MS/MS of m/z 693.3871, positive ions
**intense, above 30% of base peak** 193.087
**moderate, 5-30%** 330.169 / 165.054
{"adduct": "[2M+H]+", "formula": "C19H26N2O4", "smiles": "c1(C(=O)NC2C3CCC(C3)C2C(N)=O)ccc(OCC)c(OCC)c1", "name": "3-(3,4-diethoxybenzamido)bicyclo[2.2.1]heptane-2-carboxamide", "instrument": "Bruker timsTOF Pro 2", "collision_energy": "60 eV", "ccs": "263.0"}
